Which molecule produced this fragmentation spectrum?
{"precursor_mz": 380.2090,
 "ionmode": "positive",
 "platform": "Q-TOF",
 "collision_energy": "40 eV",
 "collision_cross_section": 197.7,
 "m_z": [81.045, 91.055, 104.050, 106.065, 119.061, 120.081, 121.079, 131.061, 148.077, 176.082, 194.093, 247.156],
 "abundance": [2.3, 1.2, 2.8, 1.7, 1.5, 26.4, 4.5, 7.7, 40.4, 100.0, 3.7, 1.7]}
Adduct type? [M+H]+
Give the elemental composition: C21H25N5O2
Which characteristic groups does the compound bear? amide, lactam, aniline nitrogen, benzene ring, pyrrolidine
Suggested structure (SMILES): CCN(C(=O)c1ccc(N2CCCC2)nn1)C1CCN(c2ccccc2)C1=O
Which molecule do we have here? N-ethyl-N-(2-oxo-1-phenylpyrrolidin-3-yl)-6-(pyrrolidin-1-yl)pyridazine-3-carboxamide
